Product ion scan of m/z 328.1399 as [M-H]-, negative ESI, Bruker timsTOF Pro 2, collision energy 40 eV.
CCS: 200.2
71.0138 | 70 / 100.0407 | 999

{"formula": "C16H19N5O3", "fragments": "100.0407 C4H6NO2-, 71.0138 C3H3O2-", "groups": "carboxylic acid; urea; pyridine; pyrazole", "smiles": "n1cc(CNC(=O)N2CC(C(=O)O)C2)ccc1-n1nc(C)cc1C", "name": "1-({[6-(3,5-dimethyl-1H-pyrazol-1-yl)pyridin-3-yl]methyl}carbamoyl)azetidine-3-carboxylic acid"}
